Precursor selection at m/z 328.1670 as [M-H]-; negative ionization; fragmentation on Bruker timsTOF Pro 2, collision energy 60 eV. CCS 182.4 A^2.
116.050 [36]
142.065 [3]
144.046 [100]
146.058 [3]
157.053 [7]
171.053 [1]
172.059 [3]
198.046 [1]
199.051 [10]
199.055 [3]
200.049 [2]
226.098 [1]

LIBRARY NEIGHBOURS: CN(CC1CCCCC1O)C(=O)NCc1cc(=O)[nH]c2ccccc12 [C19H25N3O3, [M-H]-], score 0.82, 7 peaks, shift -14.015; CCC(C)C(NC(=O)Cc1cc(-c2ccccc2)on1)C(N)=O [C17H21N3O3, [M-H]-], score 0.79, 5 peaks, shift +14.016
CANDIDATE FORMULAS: C18H23N3O3 (+1.0 ppm), C12H25F2N3O5 (-5.9 ppm), C16H22F3N3O (+8.4 ppm), C15H27N3O3S (-9.2 ppm); 36 CHNOPSFCl formulas within 10 ppm
FORMULA: C18H23N3O3
FRAGMENTS: 199.051 C11H7N2O2-, 157.053 C10H7NO-, 144.046 C9H6NO-, 116.050 C8H6N-
RDBE: 9
SMILES: CCCC1CN(C(=O)NCc2cc(=O)[nH]c3ccccc23)CCO1
